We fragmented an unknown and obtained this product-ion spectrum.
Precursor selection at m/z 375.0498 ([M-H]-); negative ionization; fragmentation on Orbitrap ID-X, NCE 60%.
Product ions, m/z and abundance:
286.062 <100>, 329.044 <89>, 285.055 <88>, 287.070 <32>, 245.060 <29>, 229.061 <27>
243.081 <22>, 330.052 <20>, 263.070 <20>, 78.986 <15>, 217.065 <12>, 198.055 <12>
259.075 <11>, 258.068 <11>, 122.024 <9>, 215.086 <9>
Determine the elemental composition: C21H12O7. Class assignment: Benzopyrans / 1-benzopyrans. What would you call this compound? 5-Carboxyfluorescein. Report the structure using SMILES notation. O=C(O)c1ccc2c(c1)C(=O)OC21c2ccc(O)cc2Oc2cc(O)ccc21.
